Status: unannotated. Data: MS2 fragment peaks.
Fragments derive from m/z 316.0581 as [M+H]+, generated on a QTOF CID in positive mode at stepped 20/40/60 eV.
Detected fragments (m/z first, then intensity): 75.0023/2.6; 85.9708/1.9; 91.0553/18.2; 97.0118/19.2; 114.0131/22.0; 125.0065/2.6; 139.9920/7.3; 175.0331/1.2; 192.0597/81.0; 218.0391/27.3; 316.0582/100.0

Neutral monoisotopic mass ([M+H]+): 316.0581 - 1.0073 = 315.0508 Da
formula_candidates=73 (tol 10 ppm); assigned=C15H13N3OS2; error=+2.6 ppm; rdbe=11
Peak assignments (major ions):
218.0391 C10H8N3OS+, loss of C5H6S
192.0597 C9H10N3S+, loss of C6H4OS
139.9920 C4H2N3OS+, loss of C11H12S
114.0131 C3H4N3S+, loss of C12H10OS
97.0118 C5H5S+, loss of C10H9N3OS
91.0553 C7H7+, loss of C8H7N3OS2; benzyl/tropylium
Identified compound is N-(5-benzyl-1,3,4-thiadiazol-2-yl)-2-(thiophen-2-yl)acetamide; C15H13N3OS2; O=C(Cc1cccs1)Nc1nnc(Cc2ccccc2)s1
